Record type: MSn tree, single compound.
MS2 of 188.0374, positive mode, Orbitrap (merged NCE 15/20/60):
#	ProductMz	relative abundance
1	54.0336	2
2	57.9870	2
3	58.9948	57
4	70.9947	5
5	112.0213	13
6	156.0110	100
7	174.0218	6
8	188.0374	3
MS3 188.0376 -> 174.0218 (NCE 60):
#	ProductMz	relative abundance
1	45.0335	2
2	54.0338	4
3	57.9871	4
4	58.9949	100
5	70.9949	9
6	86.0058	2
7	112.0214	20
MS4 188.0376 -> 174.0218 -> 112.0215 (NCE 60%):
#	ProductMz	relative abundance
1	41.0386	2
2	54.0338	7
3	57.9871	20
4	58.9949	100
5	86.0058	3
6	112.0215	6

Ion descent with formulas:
C7H10NO3S+ -(CH2)-> C6H8NO3S+ -(CH2O3)-> C5H6NS+
Q: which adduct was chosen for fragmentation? [M+H]+
Molecular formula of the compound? C7H9NO3S
Inferred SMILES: COC(C)c1ncc(C(=O)O)s1
